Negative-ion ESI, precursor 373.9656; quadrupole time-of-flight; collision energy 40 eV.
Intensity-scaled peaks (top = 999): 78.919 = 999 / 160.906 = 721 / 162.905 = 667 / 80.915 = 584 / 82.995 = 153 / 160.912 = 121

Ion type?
[M-H]-
Provide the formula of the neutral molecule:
C12H14BrN3O2S2
Best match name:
3-bromo-N-({5H,6H,7H,8H-imidazo[1,2-a]pyridin-6-yl}methyl)thiophene-2-sulfonamide
Structure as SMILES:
O=S(=O)(NCC1CCc2nccn2C1)c1sccc1Br
